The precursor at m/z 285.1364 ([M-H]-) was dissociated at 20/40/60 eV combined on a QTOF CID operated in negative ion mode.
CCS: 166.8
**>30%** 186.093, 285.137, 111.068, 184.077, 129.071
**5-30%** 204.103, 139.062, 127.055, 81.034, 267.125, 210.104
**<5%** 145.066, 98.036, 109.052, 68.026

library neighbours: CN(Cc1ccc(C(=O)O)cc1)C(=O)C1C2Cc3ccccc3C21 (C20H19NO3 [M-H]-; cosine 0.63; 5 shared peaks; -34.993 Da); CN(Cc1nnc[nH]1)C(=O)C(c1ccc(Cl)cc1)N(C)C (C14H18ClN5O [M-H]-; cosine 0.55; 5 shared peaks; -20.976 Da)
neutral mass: 286.1430
candidate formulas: C10H21F3N4S (-0.8 ppm), C7H20ClFN8O (+1.4 ppm), C15H18N4O2 (+2.4 ppm), C7H23ClN8S (-6.3 ppm), C10H18F4N4O (+7.0 ppm); 22 CHNOPSFCl formulas within 10 ppm
formula: C15H18N4O2
precursor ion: C15H17N4O2-
smiles: CN(Cc1nnc[nH]1)C(=O)C1(O)CCc2ccccc2C1
name: 2-hydroxy-N-methyl-N-[(4H-1,2,4-triazol-3-yl)methyl]-1,2,3,4-tetrahydronaphthalene-2-carboxamide
